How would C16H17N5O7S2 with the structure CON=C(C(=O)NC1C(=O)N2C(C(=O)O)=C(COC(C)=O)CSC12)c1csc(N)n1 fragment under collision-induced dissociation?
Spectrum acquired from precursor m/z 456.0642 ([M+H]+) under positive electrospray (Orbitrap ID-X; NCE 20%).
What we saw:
|idx|mass/charge|Height|
|:-:|:-:|:-:|
|1|112.0216|17|
|2|126.0121|20|
|3|139.0325|23|
|4|152.0166|16|
|5|156.0227|29|
|6|167.0275|100|
|7|201.0442|10|
|8|210.0208|8|
|9|211.0281|10|
|10|227.0058|13|
|11|241.0390|34|
|12|249.0265|9|
|13|277.0207|14|
|14|277.0468|9|
|15|285.0113|14|
|16|324.0585|41|
